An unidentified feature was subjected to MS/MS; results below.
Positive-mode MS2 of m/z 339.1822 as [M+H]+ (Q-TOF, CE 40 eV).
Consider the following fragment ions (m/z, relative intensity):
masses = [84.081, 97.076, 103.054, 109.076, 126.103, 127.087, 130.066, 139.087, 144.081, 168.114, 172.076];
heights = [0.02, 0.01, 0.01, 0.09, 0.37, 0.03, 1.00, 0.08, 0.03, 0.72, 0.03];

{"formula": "C19H22N4O2", "smiles": "Cc1nc(C2CCCN(C(=O)CCc3c[nH]c4ccccc34)C2)no1"}
